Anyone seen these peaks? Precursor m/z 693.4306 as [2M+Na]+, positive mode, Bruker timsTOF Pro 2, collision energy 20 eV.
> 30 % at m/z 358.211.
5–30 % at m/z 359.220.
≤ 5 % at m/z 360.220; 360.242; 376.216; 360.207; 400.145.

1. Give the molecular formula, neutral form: C18H29N3O3
